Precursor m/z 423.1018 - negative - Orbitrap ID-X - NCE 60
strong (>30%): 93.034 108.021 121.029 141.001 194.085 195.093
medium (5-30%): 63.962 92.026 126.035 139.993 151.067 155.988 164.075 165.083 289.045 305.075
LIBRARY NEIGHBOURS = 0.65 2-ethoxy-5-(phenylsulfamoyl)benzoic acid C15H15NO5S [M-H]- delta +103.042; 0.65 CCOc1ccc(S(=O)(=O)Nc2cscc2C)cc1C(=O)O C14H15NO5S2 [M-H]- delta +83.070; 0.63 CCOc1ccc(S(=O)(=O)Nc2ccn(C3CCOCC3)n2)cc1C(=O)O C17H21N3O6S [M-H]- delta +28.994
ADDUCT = [M-H]-
CANDIDATE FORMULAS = C13H22FN6O5PS (-0.8 ppm), C22H26ClFOS2 (-1.6 ppm), C15H20N8O3S2 (-2.1 ppm), C16H23Cl2FN4O4 (+2.4 ppm), C19H21FN2O6S (-3.2 ppm); 132 CHNOPSFCl formulas within 5 ppm
FORMULA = C19H21FN2O6S
FRAGMENTS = 289.045 C14H10FN2O2S-, 141.001 C6H5O2S-, 121.029 C7H5O2-, 108.021 C6H4O2-, 93.034 C6H5O-
SMILES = O1CCN(c2cc(F)cc(NS(=O)(=O)c3ccc(OCC)c(C(=O)O)c3)c2)CC1
